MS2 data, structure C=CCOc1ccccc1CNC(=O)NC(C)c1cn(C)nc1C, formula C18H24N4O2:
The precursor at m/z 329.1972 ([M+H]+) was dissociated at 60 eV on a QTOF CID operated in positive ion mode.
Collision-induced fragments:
Major [30-100%] at m/z 97.076; 123.092.
Moderate [5-30%] at m/z 67.042; 68.050; 70.029; 80.048; 82.065; 91.054; 94.066; 124.088; 128.108.
Minor [0-5%] at m/z 78.047; 84.081; 107.060; 109.075; 122.060.
